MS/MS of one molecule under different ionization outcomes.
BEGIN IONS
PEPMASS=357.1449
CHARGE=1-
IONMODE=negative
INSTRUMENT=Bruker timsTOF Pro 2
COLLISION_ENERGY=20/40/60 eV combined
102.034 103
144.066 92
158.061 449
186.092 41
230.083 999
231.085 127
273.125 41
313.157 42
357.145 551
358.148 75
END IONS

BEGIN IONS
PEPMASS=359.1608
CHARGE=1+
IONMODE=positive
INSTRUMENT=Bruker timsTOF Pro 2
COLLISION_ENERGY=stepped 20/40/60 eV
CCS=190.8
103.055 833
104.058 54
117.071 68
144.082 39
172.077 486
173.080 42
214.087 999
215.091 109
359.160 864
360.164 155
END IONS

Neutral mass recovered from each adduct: 358.1522 from 357.1449 as [M-H]-; 358.1535 from 359.1608 as [M+H]+.
FORMULA: C19H22N2O5
FRAGMENTS: from the [M-H]- precursor, 313.157 C18H21N2O3-; 273.125 C15H17N2O3-; 158.061 C10H8NO-; 144.066 C6H10NO3-; 102.034 C7H4N-
SMILES: C1(CC(=O)O)CN(C(=O)CCc2nc(C)c(-c3ccccc3)o2)CCO1
